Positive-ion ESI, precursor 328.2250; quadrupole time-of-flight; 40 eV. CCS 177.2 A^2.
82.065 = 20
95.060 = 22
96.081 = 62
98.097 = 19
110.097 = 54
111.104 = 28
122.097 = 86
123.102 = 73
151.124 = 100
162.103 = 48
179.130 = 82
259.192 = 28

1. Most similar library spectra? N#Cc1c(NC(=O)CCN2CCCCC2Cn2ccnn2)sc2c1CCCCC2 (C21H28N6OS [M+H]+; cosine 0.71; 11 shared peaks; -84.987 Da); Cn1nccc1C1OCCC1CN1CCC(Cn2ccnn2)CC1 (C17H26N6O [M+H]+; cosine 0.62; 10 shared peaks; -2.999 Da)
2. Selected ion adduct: [M+H]+
3. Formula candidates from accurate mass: C17H25N7 (+1.8 ppm), C9H29N9O2S (+3.8 ppm), C14H29N7S (-8.5 ppm), C10H30N7O3P (+9.0 ppm), C18H30FNO3 (-9.9 ppm); 18 CHNOPSFCl formulas within 10 ppm
4. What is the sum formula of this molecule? C17H25N7
5. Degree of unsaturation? 9
6. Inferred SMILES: c1cn(CC2CCCCN2Cc2nnc(C3CC3)n2C2CC2)nn1
